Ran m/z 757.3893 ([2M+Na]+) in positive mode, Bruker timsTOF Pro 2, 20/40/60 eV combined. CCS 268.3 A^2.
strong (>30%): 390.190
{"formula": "C20H25N5O2", "precursor_ion": "C40H50N10NaO4+", "fragments": "390.190 C20H25N5NaO2+"}
